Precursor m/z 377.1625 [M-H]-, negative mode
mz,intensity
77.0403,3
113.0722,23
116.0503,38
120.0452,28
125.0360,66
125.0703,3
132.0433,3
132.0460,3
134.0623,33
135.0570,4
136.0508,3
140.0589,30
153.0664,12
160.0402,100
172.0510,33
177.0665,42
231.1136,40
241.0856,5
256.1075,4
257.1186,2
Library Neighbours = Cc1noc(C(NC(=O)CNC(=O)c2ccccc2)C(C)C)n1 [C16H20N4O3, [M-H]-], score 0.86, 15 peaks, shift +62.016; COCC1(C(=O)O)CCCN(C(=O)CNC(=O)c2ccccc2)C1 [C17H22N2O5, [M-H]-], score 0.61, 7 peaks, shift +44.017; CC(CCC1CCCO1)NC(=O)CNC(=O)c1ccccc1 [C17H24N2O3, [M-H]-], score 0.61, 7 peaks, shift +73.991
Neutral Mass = 378.1692
Candidate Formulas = C21H22N4O3 (+1.5 ppm), C13H26F4N4O2S (-3.9 ppm), C21H25ClF2N2 (+6.2 ppm); 89 CHNOPSFCl formulas within 10 ppm
Formula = C21H22N4O3
Rdbe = 13
Smiles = CC(C)C(NC(=O)CNC(=O)c1ccccc1)c1nc(-c2ccccc2)no1
Name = N-[2-methyl-1-(3-phenyl-1,2,4-oxadiazol-5-yl)propyl]-2-(phenylformamido)acetamide
Instrument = Bruker timsTOF Pro 2
Collision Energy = 40 eV
Ccs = 200.2
